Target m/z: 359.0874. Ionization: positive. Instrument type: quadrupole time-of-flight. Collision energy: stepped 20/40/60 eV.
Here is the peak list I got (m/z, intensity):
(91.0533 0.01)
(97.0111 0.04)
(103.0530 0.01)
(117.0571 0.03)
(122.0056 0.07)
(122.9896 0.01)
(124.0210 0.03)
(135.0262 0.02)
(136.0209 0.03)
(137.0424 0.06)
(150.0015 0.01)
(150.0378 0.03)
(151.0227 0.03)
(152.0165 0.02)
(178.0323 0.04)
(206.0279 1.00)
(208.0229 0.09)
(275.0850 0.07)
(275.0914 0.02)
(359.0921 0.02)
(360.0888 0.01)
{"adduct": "[M+H]+", "precursor_ion": "C18H19N2O2S2+", "formula": "C18H18N2O2S2", "groups": "amide; lactam; thioether; benzene ring; pyrrolidine; thiophene", "smiles": "O=C1CCSc2ccc(C(=O)N3CCCC3c3cccs3)cc2N1"}
